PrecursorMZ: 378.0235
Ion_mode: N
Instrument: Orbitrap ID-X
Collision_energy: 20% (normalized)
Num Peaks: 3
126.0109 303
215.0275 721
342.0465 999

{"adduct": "[M+Cl]-", "neutral_mass": "343.0546", "formula": "C17H14ClN3OS", "fragments": "342.0465 C17H13ClN3OS-", "groups": "urea; benzene ring; pyridine; thiophene; aryl chloride", "smiles": "n1ccc(CNC(=O)Nc2ccccc2Cl)cc1-c1cccs1"}
